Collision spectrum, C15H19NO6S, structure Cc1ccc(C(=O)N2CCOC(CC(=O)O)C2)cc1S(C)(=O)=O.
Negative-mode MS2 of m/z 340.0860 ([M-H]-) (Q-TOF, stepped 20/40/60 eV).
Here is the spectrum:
63.963 6
78.987 33
106.042 4
119.052 2
169.032 48
213.023 100
214.030 4
256.062 2
340.086 59
Ion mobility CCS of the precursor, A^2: 176.3
